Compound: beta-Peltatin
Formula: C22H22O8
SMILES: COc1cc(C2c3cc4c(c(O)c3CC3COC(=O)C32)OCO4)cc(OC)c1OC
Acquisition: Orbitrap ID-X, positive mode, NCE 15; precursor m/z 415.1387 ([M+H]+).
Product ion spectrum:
203.0706 | 9% C12H11O3+
247.0604 | 100% C13H11O5+
